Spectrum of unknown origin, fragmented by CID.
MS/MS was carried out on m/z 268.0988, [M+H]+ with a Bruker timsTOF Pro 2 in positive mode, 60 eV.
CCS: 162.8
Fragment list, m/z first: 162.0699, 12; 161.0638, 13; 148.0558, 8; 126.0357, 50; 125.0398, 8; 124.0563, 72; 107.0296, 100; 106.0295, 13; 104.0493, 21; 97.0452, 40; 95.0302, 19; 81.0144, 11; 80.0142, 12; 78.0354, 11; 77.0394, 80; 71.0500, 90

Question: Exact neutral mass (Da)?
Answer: 267.0907
Question: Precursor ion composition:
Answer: C13H15FNO4+
Question: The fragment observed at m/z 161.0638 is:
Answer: C10H8FN+
Question: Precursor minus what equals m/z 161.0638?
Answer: C3H7O4
Question: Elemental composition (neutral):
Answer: C13H14FNO4
Question: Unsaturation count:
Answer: 7
Question: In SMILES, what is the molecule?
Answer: O=C(O)Cc1ccc(NC(=O)C2CCCO2)cc1F
Question: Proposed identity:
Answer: 2-[2-fluoro-4-(oxolane-2-amido)phenyl]acetic acid
